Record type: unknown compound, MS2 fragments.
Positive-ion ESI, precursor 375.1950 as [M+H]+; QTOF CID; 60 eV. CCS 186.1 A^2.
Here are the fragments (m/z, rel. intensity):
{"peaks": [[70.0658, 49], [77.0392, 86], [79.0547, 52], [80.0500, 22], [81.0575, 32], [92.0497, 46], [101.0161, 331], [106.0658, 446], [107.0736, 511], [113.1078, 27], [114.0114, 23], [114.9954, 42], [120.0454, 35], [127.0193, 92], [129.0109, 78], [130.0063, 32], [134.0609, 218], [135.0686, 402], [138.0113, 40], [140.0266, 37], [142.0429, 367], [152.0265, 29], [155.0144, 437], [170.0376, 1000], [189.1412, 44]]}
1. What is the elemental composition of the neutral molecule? C20H27ClN4O
2. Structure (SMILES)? COc1ncc(C(C)NC2CCN(CCc3ccncc3)CC2)cc1Cl
